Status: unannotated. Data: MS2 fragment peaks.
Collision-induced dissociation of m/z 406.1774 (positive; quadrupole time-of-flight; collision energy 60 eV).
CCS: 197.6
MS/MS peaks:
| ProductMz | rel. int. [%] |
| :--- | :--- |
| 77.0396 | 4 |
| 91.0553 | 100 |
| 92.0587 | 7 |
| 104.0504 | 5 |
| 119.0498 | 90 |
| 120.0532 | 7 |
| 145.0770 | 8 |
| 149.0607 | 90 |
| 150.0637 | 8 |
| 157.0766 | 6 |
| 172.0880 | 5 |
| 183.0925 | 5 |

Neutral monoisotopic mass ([M+H]+): 406.1774 - 1.0073 = 405.1701 Da
At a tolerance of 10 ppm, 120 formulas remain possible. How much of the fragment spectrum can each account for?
C20H24FN3O5 +0.3 ppm, 100%
C13H24FN9O3S -1.4 ppm, 100%
C16H23N9O2S +1.4 ppm, 98%
C14H28N7O3PS -2.6 ppm, 100%
C23H23N3O4 +3.1 ppm, 100%
Equal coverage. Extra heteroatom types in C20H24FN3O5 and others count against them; C23H23N3O4 stands (+3.1 ppm, RDBE 14).
Candidate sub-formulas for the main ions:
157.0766 C10H9N2+, loss of C13H15NO4
149.0607 C9H9O2+, loss of C14H15N3O2
145.0770 C9H9N2+, loss of C14H15NO4
119.0498 C8H7O+, loss of C15H17N3O3
91.0553 C7H7+, loss of C16H17N3O4; benzyl/tropylium
Possible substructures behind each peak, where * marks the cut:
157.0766 *C(*)c1cnn(-c2ccccc2)c1
149.0607 *C(C)c1ccc2c(c1)OCO2
145.0770 *c1cnn(-c2ccccc2)c1
Answer: C23H23N3O4, CC(NC(=O)C1CCOC1c1cnn(-c2ccccc2)c1)c1ccc2c(c1)OCO2
